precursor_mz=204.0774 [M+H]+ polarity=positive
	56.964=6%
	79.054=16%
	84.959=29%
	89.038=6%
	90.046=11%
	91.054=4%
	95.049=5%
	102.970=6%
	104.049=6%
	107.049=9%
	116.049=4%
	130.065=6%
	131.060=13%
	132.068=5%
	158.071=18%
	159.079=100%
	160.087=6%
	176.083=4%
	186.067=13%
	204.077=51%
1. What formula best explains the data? C10H9N3O2
2. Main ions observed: 186.067 C10H8N3O+; 160.087 C9H10N3+; 159.079 C9H9N3+; 158.071 C9H8N3+; 107.049 C7H7O+; 90.046 C7H6+; 89.038 C7H5+; 79.054 C6H7+
3. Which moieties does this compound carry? carboxylic acid; benzene ring
4. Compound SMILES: O=C(O)Cc1ccc(-n2cnnc2)cc1
5. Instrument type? Orbitrap ID-X
6. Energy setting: NCE 45
